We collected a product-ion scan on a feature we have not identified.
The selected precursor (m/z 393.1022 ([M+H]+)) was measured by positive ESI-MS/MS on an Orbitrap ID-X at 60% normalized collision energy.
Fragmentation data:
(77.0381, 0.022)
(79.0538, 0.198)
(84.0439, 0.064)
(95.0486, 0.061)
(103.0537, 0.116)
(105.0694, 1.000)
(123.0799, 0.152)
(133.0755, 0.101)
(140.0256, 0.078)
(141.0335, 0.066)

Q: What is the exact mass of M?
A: 392.0961
Q: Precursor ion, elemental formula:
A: C19H22ClN2O3S+
Q: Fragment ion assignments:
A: 105.0694 C8H9+, 103.0537 C8H7+, 79.0538 C6H7+
Q: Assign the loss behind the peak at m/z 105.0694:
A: C11H13ClN2O3S
Q: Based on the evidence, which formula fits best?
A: C19H21ClN2O3S
Q: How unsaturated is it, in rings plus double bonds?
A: 10
Q: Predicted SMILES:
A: Cc1ccc(S(=O)(=O)NCC2CC(=O)N(c3ccc(Cl)cc3)C2)c(C)c1
